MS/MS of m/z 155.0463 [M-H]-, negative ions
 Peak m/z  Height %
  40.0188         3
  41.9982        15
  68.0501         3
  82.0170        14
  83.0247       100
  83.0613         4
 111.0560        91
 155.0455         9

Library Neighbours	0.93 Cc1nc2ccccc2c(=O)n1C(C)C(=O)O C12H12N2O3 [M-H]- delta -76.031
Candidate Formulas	C6H8N2O3 (+0.5 ppm), C4H10F2N2S (+1.9 ppm)
Formula	C6H8N2O3
Fragments	111.0560 C5H7N2O-, 83.0247 C3H3N2O-, 41.9982 CNO-
Smiles	CCn1c(C(=O)O)c[nH]c1=O
Name	1-ethyl-2-hydroxy-1H-imidazole-5-carboxylic acid
Instrument	Orbitrap ID-X, MSn scans merged into one pseudo-MS2
Collision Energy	NCE 15/20/40/60 merged
